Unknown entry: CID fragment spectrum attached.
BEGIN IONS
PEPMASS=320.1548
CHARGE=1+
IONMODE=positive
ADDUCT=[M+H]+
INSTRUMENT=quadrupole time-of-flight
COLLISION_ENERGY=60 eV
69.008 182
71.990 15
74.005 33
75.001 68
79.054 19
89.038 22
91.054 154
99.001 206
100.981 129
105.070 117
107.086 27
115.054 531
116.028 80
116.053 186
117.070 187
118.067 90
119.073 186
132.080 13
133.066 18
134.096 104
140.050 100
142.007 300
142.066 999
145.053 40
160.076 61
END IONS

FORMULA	C15H21N5OS
GROUPS	tertiary amine; urea; benzene ring
SMILES	Cc1ccc(C(CNC(=O)Nc2nnc(C)s2)N(C)C)cc1
